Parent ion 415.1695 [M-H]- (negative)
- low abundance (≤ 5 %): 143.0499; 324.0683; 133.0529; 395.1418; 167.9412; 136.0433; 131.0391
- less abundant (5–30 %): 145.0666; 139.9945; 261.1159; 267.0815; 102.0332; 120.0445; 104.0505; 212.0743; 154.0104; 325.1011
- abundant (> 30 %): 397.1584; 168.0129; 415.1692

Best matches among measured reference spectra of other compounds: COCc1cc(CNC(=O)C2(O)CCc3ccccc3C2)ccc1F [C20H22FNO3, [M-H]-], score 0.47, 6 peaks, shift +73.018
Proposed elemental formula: C22H28N2O4S
Which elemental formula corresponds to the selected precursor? C22H27N2O4S-
Does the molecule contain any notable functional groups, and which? amide, alcohol, sulfonamide, benzene ring
Which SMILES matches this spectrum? CCN(CC)S(=O)(=O)c1ccc(CNC(=O)C2(O)CCc3ccccc3C2)cc1
Instrument: Bruker timsTOF Pro 2
Which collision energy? stepped 20/40/60 eV
Collision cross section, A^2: 210.8
